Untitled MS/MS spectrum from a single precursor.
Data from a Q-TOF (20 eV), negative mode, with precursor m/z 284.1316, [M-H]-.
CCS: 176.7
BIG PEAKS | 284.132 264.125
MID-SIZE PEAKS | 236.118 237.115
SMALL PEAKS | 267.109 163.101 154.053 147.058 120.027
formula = C15H16FN5
smiles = N#Cc1ccc(F)cc1CN1CCCCC1c1nc[nH]n1
name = 4-fluoro-2-{[2-(1H-1,2,4-triazol-3-yl)piperidin-1-yl]methyl}benzonitrile
